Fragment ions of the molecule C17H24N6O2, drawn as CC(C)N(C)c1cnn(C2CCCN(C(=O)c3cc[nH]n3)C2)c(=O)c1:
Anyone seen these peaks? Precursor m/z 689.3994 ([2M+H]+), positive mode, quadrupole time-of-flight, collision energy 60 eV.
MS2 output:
[84.0806]=4.7[C5H10N+] [124.0507]=5.7[C5H6N3O+] [168.1137]=15.2[C8H14N3O+] [178.0982]=23.1[C9H12N3O+] [262.1309]=5.3 [345.2041]=100.0[C17H25N6O2+]
